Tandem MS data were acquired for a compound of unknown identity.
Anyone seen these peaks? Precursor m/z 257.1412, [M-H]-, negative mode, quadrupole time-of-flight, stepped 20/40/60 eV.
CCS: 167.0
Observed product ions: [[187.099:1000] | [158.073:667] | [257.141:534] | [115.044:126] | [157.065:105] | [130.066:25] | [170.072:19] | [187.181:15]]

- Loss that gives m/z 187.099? C4H6O
- State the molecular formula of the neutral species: C14H18N4O
- RDBE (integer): 8
- Notes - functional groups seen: amide; benzene ring
- Compound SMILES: CCCC(=O)NCCc1nc(-c2ccccc2)n[nH]1
